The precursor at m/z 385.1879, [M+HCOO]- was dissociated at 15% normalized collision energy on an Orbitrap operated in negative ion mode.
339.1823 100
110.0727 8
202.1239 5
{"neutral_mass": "340.1899", "candidate_formulas": "C19H24N4O2 (-0.7 ppm), C19H32OS2 (+0.7 ppm), C16H28ClF3N2 (+1.1 ppm), C16H33FO2S2 (-2.7 ppm), C12H24N10S (-2.7 ppm); 18 CHNOPSFCl formulas within 5 ppm", "formula": "C19H24N4O2", "precursor_ion": "C20H25N4O4-", "smiles": "O1c2ccccc2C(NC(=O)Nc2cc(C)nn2C)CC12CCCC2"}
